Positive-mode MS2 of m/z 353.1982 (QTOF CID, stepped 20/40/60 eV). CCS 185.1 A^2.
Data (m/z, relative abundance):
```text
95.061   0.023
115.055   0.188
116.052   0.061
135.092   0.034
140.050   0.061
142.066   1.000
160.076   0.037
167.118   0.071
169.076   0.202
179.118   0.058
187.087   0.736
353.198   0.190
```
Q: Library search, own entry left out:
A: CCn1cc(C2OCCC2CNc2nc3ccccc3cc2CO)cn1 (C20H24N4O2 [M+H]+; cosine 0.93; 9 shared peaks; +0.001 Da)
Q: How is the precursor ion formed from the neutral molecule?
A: [M+H]+
Q: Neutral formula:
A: C20H24N4O2
Q: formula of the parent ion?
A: C20H25N4O2+
Q: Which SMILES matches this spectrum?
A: Cn1cc(C2OCCCC2CNc2nc3ccccc3cc2CO)cn1
Q: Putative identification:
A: [2-({[(2R,3S)-2-(1-methyl-1H-pyrazol-4-yl)oxan-3-yl]methyl}amino)quinolin-3-yl]methanol
